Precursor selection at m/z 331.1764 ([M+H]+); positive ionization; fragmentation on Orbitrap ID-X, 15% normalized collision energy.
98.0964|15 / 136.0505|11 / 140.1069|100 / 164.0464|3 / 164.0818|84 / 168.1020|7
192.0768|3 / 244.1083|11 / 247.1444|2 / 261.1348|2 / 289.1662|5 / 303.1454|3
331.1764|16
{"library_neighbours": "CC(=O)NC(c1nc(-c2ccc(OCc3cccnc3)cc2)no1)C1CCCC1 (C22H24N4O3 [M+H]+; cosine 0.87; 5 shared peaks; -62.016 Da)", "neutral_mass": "330.1692", "candidate_formulas": "C17H22N4O3 (-0.2 ppm), C16H30Cl2F2 (-0.4 ppm), C14H26ClF3N2O (+1.7 ppm), C16H26O7 (+3.8 ppm), C14H28F2O4S (+4.5 ppm); 20 CHNOPSFCl formulas within 5 ppm", "formula": "C17H22N4O3", "fragments": "289.1662 C15H21N4O2+; 244.1083 C13H14N3O2+; 192.0768 C9H10N3O2+; 164.0818 C8H10N3O+; 164.0464 C7H6N3O2+; 140.1069 C8H14NO+; 136.0505 C6H6N3O+; 98.0964 C6H12N+", "groups": "amide, pyridine", "smiles": "CCOc1ncccc1-c1noc(C(NC(C)=O)C2CCCC2)n1"}
